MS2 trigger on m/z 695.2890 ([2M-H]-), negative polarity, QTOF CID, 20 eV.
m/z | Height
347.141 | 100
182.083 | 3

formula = C18H21FN2O4
smiles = O=C(O)C1CCCN(C(=O)CCN2C(=O)CCc3cc(F)ccc32)C1
